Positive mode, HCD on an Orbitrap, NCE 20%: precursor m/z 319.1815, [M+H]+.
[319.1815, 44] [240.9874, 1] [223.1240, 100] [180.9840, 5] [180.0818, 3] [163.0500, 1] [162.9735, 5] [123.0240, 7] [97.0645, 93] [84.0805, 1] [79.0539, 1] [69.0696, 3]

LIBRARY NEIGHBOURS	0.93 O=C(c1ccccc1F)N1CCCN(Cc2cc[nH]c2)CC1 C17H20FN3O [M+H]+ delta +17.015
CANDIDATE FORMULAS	C18H23FN2O2 (-0.4 ppm), C13H24ClFN6 (+2.3 ppm), C21H22N2O (+3.2 ppm), C11H20F2N8O (+4.4 ppm); 14 CHNOPSFCl formulas within 5 ppm
FORMULA	C18H23FN2O2
RDBE	8
SMILES	CC1(C)CC1C(=O)N1CCCN(C(=O)c2ccc(F)cc2)CC1
